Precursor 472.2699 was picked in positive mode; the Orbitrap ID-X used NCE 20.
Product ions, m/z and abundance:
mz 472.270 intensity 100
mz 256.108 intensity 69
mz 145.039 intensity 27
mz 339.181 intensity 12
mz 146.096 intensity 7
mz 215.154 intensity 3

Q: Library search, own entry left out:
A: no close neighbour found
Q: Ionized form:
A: [M+H]+
Q: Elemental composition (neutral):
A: C28H33N5O2
Q: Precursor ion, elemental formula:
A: C28H34N5O2+
Q: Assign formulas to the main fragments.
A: 339.181 C19H23N4O2+, 256.108 C14H14N3O2+, 146.096 C10H12N+, 145.039 C8H5N2O+
Q: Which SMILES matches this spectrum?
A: CC1Cc2ccccc2N1C1CCN(C(=O)C2CCCN(C(=O)c3ccc4[nH]ncc4c3)C2)CC1
